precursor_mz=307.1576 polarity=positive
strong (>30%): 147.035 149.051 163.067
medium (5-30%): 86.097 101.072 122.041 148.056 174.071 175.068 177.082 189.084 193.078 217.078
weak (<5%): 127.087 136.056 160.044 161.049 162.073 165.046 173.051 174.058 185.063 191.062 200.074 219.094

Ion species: [M+H]+
Best-fit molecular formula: C15H19FN4O2
What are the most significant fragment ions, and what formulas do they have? 177.082 C10H10FN2+; 175.068 C10H8FN2+; 163.067 C9H8FN2+; 149.051 C8H6FN2+; 148.056 C9H7FN+; 147.035 C8H4FN2+; 122.041 C7H5FN+; 101.072 C4H9N2O+
Which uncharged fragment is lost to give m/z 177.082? C5H10N2O2
Identify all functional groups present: amide, tertiary amine, aniline nitrogen, nitrile, benzene ring, morpholine, aryl fluoride
Compound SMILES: CN(CC(N)=O)CC1CN(c2cccc(F)c2C#N)CCO1
Which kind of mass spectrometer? Bruker timsTOF Pro 2
Energy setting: 40 eV
CCS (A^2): 168.4
